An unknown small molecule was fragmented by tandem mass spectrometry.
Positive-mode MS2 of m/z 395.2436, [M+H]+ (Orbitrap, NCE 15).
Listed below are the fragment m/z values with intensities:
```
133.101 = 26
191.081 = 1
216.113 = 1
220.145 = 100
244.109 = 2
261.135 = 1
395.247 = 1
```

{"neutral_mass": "394.2369", "precursor_ion": "C23H31N4O2+", "fragments": "220.145 C12H18N3O+; 133.101 C10H13+", "formula": "C23H30N4O2", "rdbe": "11", "groups": "amide; tertiary amine; urea; benzene ring; piperazine", "smiles": "Cc1cc(C)c(CNC(=O)N2CCN(C(C(N)=O)c3ccccc3)CC2)c(C)c1"}
